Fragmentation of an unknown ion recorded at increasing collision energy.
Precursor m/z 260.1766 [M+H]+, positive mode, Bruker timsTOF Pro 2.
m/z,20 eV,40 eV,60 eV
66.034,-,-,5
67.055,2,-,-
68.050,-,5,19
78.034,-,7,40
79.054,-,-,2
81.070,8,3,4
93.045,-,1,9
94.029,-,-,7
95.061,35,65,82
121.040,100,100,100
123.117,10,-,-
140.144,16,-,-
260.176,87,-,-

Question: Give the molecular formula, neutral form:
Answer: C15H21N3O
Question: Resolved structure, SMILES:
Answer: c1(NC(=O)NC2CCCC(C3CC3)C2)cccnc1
Question: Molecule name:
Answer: rac-3-[(1R,3S)-3-cyclopropylcyclohexyl]-1-(pyridin-3-yl)urea
